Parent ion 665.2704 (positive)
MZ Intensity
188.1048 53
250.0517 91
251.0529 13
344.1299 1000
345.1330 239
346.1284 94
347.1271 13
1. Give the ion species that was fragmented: [2M+Na]+
2. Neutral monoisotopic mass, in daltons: 321.1399
3. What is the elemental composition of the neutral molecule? C17H23NO3S
4. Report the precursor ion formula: C34H46N2NaO6S2+
5. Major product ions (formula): 344.1299 C17H23NNaO3S+, 250.0517 C10H13NNaO3S+, 188.1048 C10H15NNaO+
6. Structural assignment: Cc1ccc(S(=O)(=O)CCC(=O)NC(C2CC2)C2CC2)cc1
7. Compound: N-(dicyclopropylmethyl)-3-(4-methylbenzenesulfonyl)propanamide
8. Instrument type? Bruker timsTOF Pro 2
9. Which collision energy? 60 eV
10. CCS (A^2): 262.4
